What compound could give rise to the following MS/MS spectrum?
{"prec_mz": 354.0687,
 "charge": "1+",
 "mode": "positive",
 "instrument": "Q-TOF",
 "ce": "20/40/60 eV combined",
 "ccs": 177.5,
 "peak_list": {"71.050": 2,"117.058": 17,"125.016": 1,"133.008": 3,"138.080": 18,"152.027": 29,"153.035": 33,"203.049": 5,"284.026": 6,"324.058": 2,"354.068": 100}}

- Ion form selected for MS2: [M+H]+
- Peak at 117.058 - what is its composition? C8H7N+
- Formula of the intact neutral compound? C15H16ClN3O3S
- Compute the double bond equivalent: 9
- Enter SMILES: n1(C2CCOC2)cc(S(=O)(=O)N2CCc3c(Cl)cccc32)cn1
